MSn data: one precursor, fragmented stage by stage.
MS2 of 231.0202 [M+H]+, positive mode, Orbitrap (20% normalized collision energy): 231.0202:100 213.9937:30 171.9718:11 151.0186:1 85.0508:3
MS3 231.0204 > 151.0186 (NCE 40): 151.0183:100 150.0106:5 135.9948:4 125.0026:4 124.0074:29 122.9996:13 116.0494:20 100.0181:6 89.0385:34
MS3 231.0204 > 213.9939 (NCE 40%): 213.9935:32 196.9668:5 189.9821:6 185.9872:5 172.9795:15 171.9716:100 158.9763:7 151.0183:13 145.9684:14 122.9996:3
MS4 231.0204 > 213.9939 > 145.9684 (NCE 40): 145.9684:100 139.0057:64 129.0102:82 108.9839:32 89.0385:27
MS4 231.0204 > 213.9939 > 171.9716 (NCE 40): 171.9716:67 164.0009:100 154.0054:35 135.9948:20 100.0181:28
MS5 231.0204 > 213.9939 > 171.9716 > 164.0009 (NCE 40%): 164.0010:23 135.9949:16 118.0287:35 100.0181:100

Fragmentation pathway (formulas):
C8H9Cl2N4+ -(H3N)-> C8H6Cl2N3+ -(C2H2N3)-> C6H4Cl2+
C8H9Cl2N4+ -(H3N)-> C8H6Cl2N3+ -(CH2N2)-> C7H4Cl2N+
1. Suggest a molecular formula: C8H8Cl2N4
2. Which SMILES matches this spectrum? NC(N)=NN=Cc1cccc(Cl)c1Cl
